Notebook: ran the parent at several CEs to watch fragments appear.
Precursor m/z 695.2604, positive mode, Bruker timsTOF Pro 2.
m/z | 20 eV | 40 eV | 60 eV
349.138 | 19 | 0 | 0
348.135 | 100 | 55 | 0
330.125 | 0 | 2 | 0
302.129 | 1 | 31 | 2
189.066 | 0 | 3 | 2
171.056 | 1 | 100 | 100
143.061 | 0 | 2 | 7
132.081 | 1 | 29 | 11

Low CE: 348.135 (C20H18N3O3+) most intense. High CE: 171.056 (C10H7N2O+) most intense.
Adduct: [2M+H]+
Formula: C20H17N3O3
Smiles: O=C(O)C1Cc2ccccc2CN1C(=O)c1cccc(-n2cccn2)c1
